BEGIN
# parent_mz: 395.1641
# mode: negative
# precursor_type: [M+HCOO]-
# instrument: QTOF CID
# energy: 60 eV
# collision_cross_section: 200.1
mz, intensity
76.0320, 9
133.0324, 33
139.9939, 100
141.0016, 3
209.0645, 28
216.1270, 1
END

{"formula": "C18H26N2O3S", "smiles": "O=C(NCCC1CCNC1)c1ccc(S(=O)(=O)C2CCCC2)cc1"}
